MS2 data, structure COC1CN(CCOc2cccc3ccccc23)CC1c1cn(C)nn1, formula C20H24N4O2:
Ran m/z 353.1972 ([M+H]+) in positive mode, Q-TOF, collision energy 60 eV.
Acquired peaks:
tall | 107.061 [C6H7N2+], 94.066 [C6H8N+], 80.051 [C5H6N+], 121.077 [C7H9N2+]
medium | 93.058 [C6H7N+], 106.066 [C7H8N+], 111.069, 128.063 [C10H8+], 140.083 [C6H10N3O+], 82.066 [C5H8N+], 149.083 [C7H9N4+], 108.081 [C7H10N+]
